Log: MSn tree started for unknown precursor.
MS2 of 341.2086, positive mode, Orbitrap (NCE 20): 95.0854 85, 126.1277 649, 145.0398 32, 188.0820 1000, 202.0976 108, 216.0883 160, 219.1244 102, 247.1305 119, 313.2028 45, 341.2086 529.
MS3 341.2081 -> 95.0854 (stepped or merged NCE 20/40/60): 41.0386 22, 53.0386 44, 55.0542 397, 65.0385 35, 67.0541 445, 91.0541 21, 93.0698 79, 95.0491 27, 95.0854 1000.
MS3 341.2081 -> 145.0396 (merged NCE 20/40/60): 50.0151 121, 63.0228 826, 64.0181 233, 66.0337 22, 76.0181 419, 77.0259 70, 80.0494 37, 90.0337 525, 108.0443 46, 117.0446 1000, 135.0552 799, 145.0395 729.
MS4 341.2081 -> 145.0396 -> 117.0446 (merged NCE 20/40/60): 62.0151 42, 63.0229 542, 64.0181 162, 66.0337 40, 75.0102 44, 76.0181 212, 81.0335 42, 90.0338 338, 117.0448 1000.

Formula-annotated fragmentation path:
C18H25N6O+ -(C11H14N6O)-> C7H11+
C18H25N6O+ -(C10H20N4)-> C8H5N2O+ -(CO)-> C7H5N2+
Precursor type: [M+H]+. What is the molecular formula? C18H24N6O. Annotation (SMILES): CN1CCN(C(=O)c2cncc(-n3ccnn3)c2)C2(CCCCC2)C1. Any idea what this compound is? 4-methyl-1-[5-(1H-1,2,3-triazol-1-yl)pyridine-3-carbonyl]-1,4-diazaspiro[5.5]undecane.
